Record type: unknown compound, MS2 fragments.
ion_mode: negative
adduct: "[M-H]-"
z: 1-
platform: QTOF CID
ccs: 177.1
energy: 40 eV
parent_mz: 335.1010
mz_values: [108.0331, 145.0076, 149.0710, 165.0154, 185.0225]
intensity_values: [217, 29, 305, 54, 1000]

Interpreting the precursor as [M-H]- gives M = 335.1010 + 1.0073, i.e. 336.1083 Da.
formula_candidates=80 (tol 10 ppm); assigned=C17H15F3N2O2; error=-0.9 ppm; rdbe=10
The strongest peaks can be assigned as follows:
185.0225 C9H4F3O-, loss of C8H10N2O
165.0154 C9H3F2O-, loss of C8H11FN2O
149.0710 C8H9N2O-, loss of C9H5F3O
108.0331 C5H4N2O-, loss of C12H10F3O
Assigned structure CC1CN(C(=O)Cc2cccc(C(F)(F)F)c2)c2cccnc2O1; molecular formula C17H15F3N2O2.
